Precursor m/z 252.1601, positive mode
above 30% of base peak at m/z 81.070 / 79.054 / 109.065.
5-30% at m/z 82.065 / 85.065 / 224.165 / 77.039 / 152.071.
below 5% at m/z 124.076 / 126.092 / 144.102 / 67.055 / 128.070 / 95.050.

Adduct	[M+H-CH3OH]+
Neutral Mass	283.1784
Candidate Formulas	C8H25N7O2S (0.0 ppm), C16H21N5 (-2.3 ppm), C15H25NO4 (+2.4 ppm), C13H22FN5O (-6.4 ppm), C16H26FNS (+7.2 ppm); 11 CHNOPSFCl formulas within 10 ppm
Formula	C15H25NO4
Groups	carboxylic acid; amide; methoxy; piperidine
Smiles	COC1(C(=O)N2CCC(CC(=O)O)CC2)CCCCC1
Instrument	Bruker timsTOF Pro 2
Collision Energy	40 eV
Ccs	160.6
